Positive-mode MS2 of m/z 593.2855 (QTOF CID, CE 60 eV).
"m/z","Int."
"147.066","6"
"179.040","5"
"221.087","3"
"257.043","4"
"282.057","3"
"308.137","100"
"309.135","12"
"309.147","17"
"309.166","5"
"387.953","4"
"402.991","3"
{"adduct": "[2M+Na]+", "neutral_mass": "285.1477", "formula": "C16H19N3O2", "precursor_ion": "C32H38N6NaO4+", "fragments": "308.137 C16H19N3NaO2+", "rdbe": "9"}
